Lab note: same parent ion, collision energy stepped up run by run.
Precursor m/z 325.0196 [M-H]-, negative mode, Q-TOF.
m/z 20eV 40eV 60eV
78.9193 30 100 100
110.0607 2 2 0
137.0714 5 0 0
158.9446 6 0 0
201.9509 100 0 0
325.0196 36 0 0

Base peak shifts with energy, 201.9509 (C6H5BrNO2-) first, then 78.9193 (Br-) at the top of the ramp.
Fragments	201.9509 C6H5BrNO2-; 78.9193 Br-
Formula	C13H15BrN2O3
Smiles	CCc1noc(C)c1CNC(=O)c1cc(C)c(Br)o1
Name	5-bromo-N-[(3-ethyl-5-methyl-1,2-oxazol-4-yl)methyl]-4-methylfuran-2-carboxamide
